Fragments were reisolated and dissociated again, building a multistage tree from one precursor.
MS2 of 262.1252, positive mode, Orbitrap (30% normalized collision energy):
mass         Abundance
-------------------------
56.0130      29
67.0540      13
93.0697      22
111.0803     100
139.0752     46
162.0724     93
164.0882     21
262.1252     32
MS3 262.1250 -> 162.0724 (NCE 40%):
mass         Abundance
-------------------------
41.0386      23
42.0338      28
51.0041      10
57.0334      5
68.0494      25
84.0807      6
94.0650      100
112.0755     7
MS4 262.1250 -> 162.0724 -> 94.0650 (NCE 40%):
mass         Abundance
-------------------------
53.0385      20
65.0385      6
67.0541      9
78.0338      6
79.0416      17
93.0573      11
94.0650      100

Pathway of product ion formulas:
C12H18F2NO3+ -(C5H8O2)-> C7H10F2NO+ -(CH2F2O)-> C6H8N+
ADDUCT: [M+H]+
FORMULA: C12H17F2NO3
SMILES: CC1(C)OCC2CC21C(=O)N1CC(OC(F)F)C1
